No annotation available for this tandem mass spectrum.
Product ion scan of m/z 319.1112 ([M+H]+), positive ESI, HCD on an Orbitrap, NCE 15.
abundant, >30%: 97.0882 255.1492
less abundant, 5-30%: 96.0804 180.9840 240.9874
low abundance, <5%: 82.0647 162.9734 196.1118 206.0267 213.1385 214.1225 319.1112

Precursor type [M+H]+; M(neutral) = 319.1112 - 1.0073 = 318.1039 Da.
34 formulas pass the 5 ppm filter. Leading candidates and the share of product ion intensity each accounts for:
C16H18N2O3S +0.3 ppm, 92%
C8H20ClFN6O2S -0.6 ppm, 90%
C11H21F3N2OS2 -2.6 ppm, 72%
C13H19FN2O4S -3.2 ppm, 72%
Tie-break: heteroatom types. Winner C16H18N2O3S (+0.3 ppm, RDBE 9); runner-up C8H20ClFN6O2S needs more element kinds.
Main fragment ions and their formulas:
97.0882 C6H11N+, loss of C10H8NO3S
96.0804 C6H10N+, loss of C10H9NO3S
82.0647 C5H8N+, loss of C11H11NO3S
These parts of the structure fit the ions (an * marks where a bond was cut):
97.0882 *N1CCCC2CC21
96.0804 *N1CCCC2CC21
The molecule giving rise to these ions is Cc1nc(S(=O)(=O)N2CCCC3CC32)c(-c2ccccc2)o1 (C16H18N2O3S).
Positional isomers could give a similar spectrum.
